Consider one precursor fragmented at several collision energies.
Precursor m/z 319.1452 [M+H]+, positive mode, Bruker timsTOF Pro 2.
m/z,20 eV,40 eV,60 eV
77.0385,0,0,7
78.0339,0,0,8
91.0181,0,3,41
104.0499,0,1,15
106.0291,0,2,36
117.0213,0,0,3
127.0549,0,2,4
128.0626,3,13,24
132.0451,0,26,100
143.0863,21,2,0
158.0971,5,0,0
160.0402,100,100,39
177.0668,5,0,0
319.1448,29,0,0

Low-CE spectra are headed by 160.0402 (C9H6NO2+); high-CE spectra are headed by 132.0451 (C8H6NO+).
Which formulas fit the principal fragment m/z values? 160.0402 C9H6NO2+; 143.0863 C11H11+; 132.0451 C8H6NO+; 128.0626 C10H8+; 104.0499 C7H6N+; 91.0181 C6H3O+. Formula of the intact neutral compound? C20H18N2O2. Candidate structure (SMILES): Cc1nc2c(C(=O)N3Cc4ccccc4C4(CC4)C3)cccc2o1.
